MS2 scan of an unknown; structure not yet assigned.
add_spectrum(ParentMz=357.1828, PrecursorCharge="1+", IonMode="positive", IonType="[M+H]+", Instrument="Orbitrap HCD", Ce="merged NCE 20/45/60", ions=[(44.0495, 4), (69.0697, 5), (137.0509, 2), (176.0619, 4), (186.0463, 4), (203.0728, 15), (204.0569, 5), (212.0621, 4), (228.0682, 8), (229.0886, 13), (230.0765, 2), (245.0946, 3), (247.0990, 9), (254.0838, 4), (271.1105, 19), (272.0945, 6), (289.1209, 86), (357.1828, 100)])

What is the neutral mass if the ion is [M+H]+? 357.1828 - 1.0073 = 356.1755 Da.
Accurate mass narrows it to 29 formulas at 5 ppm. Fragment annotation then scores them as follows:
C11H29N6O3PS -1.2 ppm, 97%
C18H21FN6O -1.6 ppm, 99%
C12H29ClN6O2S -1.7 ppm, 99%
Fragment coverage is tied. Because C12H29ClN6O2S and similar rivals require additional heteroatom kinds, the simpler C18H21FN6O is chosen (-1.6 ppm; RDBE 11).
Proposed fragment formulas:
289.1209 C13H14FN6O+, loss of C5H8
272.0945 C13H11FN5O+, loss of C5H11N
271.1105 C13H12FN6+, loss of C5H10O
254.0838 C13H9FN5+, loss of C5H13NO
228.0682 C11H7FN5+, loss of C7H15NO
69.0697 C5H9+, loss of C13H13FN6O
44.0495 C2H6N+, loss of C16H16FN5O
It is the C18H21FN6O compound drawn as OCCNc1nc(NC2CCCC2)nc2c1cnn2-c1ccc(F)cc1.
